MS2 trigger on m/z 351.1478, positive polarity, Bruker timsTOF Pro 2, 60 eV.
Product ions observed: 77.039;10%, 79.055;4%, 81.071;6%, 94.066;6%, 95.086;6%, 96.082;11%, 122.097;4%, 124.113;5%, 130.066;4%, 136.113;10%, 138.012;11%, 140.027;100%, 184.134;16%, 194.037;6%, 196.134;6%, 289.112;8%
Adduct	[M+H]+
Neutral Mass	350.1397
Formula	C18H23ClN2O3
Groups	carboxylic acid; lactam; tertiary amine; benzene ring; piperidine; aryl chloride
Smiles	O=C(O)CCC1CCCN(C2CCN(c3ccccc3Cl)C2=O)C1
